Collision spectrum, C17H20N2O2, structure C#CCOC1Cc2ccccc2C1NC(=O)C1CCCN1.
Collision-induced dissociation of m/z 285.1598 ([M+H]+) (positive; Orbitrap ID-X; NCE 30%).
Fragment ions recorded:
{70.065, 100%}
{153.070, 96%}
{128.062, 33%}
{129.070, 29%}
{143.085, 25%}
{115.086, 23%}
{171.080, 14%}
{188.107, 6%}
{141.070, 4%}
{117.070, 4%}
{115.054, 4%}
{285.159, 2%}
{155.060, 2%}
